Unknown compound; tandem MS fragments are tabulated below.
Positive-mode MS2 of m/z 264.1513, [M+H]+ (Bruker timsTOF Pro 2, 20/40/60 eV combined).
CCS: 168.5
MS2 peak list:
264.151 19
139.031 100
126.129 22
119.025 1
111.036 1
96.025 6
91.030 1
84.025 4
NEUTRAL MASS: 263.1434
FORMULA: C14H18FN3O
RDBE: 7
SMILES: O=C(Nc1cncc(F)c1)N1CCC(C2CCC2)C1
NAME: 3-cyclobutyl-N-(5-fluoropyridin-3-yl)pyrrolidine-1-carboxamide
